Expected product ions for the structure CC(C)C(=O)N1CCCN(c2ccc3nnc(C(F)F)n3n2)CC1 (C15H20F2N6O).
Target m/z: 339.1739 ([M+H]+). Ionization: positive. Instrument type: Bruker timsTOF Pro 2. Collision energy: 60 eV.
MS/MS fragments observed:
**Major, 30-100%** 198.0590,212.0748,171.0479,151.0420,178.0539,123.0360
**Moderate, 5-30%** 226.0905,79.0303
